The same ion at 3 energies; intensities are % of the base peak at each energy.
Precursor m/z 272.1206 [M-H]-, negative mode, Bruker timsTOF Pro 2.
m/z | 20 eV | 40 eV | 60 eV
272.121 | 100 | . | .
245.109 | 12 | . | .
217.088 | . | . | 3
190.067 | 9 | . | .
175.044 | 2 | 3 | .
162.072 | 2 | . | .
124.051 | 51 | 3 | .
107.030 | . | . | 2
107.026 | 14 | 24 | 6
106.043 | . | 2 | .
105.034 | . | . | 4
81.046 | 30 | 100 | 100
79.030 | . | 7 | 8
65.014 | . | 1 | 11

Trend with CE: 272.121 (C15H15FN3O-) dominant early, 81.046 (C4H5N2-) dominant late.
Q: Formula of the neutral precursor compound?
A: C15H16FN3O
Q: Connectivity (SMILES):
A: CC1(c2ccc(F)cc2)CC1NC(=O)Cc1ccn[nH]1
